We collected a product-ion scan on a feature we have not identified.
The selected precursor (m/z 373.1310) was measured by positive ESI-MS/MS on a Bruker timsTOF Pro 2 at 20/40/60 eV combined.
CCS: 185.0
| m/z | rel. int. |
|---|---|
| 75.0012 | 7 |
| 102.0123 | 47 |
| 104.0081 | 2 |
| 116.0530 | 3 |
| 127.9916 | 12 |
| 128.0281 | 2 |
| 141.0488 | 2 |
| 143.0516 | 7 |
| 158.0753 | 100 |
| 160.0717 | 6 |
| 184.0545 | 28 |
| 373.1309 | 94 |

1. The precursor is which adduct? [M+H]+
2. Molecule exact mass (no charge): 372.1232
3. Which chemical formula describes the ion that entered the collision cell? C16H20F3N4OS+
4. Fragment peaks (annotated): 184.0545 C7H10N3OS+; 127.9916 C3H2N3OS+; 102.0123 C2H4N3S+
5. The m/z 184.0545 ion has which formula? C7H10N3OS+
6. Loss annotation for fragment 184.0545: C9H10F3N
7. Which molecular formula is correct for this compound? C16H19F3N4OS
8. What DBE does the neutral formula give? 8
9. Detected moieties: urea; benzene ring; trifluoromethyl
10. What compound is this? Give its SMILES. CC(C)(C)c1nnc(NC(=O)NC(Cc2ccccc2)C(F)(F)F)s1
